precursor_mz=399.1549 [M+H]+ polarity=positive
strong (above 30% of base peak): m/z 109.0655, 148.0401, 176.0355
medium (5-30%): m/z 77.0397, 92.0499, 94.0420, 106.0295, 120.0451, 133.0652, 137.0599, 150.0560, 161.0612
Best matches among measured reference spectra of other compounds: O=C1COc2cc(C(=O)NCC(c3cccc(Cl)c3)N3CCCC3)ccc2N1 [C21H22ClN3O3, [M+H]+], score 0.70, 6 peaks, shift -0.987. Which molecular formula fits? C21H22N2O6. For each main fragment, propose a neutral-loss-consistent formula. 176.0355 C9H6NO3+; 150.0560 C8H8NO2+; 148.0401 C8H6NO2+; 109.0655 C7H9O+; 106.0295 C6H4NO+; 94.0420 C6H6O+; 92.0499 C6H6N+; 77.0397 C6H5+. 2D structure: c12ccc(C(=O)NC(CC(=O)OCC)c3cccc(OC)c3)cc1OCC(=O)N2. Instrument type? Bruker timsTOF Pro 2. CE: 60 eV. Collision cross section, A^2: 202.7.
